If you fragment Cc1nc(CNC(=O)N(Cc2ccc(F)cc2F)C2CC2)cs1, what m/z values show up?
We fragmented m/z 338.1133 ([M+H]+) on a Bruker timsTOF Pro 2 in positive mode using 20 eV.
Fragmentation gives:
# Dominant
155.0279 [C6H7N2OS+] / 184.0939 [C10H12F2N+]
# Intermediate
112.0221 / 127.0358 [C7H5F2+] / 338.1146 [C16H18F2N3OS+]
# Minor
255.0768
CCS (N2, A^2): 173.0
